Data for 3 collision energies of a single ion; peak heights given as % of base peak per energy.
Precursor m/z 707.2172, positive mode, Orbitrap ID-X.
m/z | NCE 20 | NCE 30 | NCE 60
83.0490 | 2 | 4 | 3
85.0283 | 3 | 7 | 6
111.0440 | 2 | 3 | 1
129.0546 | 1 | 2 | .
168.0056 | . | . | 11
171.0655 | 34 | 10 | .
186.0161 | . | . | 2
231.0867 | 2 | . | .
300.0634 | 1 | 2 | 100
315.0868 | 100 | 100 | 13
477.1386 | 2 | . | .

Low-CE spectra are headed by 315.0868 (C17H15O6+); high-CE spectra are headed by 300.0634 (C16H12O6+).
- PRECURSOR_TYPE: [M+H]+
- Molecular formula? C33H38O17
- Structure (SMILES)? COc1ccc(-c2cc(=O)c3c(O)c(OC)c(OC4OC(COC5OC(C)C(O)C(OC(C)=O)C5OC(C)=O)C(O)C(O)C4O)cc3o2)cc1
- Title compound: Isolinariinn C
